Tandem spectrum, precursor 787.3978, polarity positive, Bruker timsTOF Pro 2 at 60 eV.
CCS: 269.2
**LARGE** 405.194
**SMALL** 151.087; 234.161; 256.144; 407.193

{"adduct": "[2M+Na]+", "neutral_mass": "382.2039", "formula": "C18H30N4O3S", "precursor_ion": "C36H60N8NaO6S2+", "groups": "amide, sulfonamide, piperidine, pyrazole", "smiles": "CC(C)c1cc(C(=O)N2CCCC(S(=O)(=O)NC3CCCC3)C2)nn1C"}
